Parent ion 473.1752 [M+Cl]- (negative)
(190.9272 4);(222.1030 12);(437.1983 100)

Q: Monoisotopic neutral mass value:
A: 438.2056
Q: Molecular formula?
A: C27H26N4O2
Q: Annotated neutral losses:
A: ClH (hydrogen chloride) to 437.1983
Q: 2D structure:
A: COCCn1cc(CC(=O)NC(c2ccccc2)c2nc3ccccc3[nH]2)c2ccccc21
Q: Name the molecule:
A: N-[1H-benzimidazol-2-yl(phenyl)methyl]-2-[1-(2-methoxyethyl)-1H-indol-3-yl]acetamide
Q: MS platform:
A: Orbitrap ID-X
Q: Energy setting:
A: 20% (normalized)
